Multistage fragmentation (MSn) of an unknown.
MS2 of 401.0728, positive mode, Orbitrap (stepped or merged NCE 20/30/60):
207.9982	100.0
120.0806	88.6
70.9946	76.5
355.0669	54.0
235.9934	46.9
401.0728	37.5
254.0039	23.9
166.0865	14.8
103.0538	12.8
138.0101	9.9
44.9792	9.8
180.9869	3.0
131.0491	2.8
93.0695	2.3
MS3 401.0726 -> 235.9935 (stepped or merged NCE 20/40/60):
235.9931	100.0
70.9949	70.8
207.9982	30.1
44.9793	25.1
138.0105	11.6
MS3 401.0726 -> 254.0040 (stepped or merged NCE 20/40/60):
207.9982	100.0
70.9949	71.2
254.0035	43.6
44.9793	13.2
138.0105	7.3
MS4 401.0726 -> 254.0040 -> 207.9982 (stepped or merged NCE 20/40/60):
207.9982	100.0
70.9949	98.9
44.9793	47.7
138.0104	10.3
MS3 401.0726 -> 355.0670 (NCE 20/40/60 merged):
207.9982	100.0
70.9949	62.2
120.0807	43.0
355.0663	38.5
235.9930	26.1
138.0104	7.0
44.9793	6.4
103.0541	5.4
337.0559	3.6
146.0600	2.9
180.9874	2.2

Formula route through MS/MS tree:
C20H18ClN2O3S+ -(C9H11NO2)-> C11H7ClNOS+
C20H18ClN2O3S+ -(CH2O2)-> C19H16ClN2OS+
Which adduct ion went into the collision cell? [M+H]+. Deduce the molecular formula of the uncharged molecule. C20H17ClN2O3S. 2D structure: O=C(Cc1csc(-c2ccc(Cl)cc2)n1)NC(Cc1ccccc1)C(=O)O.
